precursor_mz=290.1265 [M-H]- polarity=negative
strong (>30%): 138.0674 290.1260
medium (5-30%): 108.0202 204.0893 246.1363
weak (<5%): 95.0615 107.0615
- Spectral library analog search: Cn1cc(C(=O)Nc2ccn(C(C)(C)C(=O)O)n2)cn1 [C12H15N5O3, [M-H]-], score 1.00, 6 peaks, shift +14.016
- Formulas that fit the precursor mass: C13H17N5O3 (+2.2 ppm), C12H22ClN3O3 (-4.1 ppm), C13H17F4N3 (-7.2 ppm), C10H21N5O3S (-9.4 ppm); 17 CHNOPSFCl formulas within 10 ppm
- State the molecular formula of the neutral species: C13H17N5O3
- Resolved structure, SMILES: n1(C(C)(C)C(=O)O)ccc(NC(=O)c2cnn(CC)c2)n1
- Title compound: 2-[3-(1-ethyl-1H-pyrazole-4-amido)-1H-pyrazol-1-yl]-2-methylpropanoic acid
- Instrument: Bruker timsTOF Pro 2
- Energy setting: 20/40/60 eV combined
- CCS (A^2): 166.2
